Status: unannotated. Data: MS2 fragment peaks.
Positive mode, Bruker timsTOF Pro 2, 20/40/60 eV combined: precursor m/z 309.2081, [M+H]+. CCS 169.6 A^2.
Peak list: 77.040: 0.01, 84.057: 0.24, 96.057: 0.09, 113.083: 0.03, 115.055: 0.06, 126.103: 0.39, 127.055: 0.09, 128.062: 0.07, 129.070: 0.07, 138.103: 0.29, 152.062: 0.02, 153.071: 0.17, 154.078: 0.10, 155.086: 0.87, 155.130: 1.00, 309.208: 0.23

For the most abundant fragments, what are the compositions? 155.130 C7H15N4+, 155.086 C12H11+, 126.103 C6H12N3+
State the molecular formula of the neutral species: C19H24N4
Best-matching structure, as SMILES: c1(C(C)NCc2nnc(C)n2CCC)ccc2ccccc2c1
